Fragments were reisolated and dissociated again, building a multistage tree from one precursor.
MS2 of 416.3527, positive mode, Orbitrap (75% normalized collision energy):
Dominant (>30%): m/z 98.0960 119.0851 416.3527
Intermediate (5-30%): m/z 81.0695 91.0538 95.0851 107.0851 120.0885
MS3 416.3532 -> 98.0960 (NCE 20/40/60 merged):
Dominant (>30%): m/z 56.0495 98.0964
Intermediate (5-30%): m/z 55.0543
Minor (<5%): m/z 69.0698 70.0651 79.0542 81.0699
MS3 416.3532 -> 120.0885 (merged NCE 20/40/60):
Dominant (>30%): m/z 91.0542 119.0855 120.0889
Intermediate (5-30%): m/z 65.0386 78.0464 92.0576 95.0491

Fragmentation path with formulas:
C27H46NO2+ -(C21H34O2)-> C6H12N+
ADDUCT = [M+H]+
FORMULA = C27H45NO2
CLASS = Lipids and lipid-like molecules > Steroids and steroid derivatives > Steroidal alkaloids
SMILES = CC1CCC2C(C)C3CCC4C(CC5C4CC(O)C4CC(O)CCC45C)C3CN2C1
NAME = Hupehenine
MAIN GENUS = Fritillaria
